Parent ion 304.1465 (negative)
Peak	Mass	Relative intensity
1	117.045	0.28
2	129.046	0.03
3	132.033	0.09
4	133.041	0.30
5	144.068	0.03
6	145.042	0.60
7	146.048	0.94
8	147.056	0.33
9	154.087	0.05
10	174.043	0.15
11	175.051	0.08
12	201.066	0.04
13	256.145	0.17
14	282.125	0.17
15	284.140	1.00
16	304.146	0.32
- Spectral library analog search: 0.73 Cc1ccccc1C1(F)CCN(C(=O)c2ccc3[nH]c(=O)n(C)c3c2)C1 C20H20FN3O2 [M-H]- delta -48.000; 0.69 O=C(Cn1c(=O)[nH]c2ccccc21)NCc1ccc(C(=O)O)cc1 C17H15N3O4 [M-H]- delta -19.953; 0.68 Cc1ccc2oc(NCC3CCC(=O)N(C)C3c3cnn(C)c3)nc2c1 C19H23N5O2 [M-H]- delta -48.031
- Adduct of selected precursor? [M-H]-
- What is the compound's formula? C16H20FN3O2
- Does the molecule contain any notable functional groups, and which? amide; lactam; tertiary amine; benzene ring; pyrrolidine
- Elucidated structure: CC(C(=O)N1CC(=O)Nc2ccccc21)N1CCC(C)(F)C1
- MS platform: Bruker timsTOF Pro 2
- CE: 40 eV
- Collision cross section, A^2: 167.7
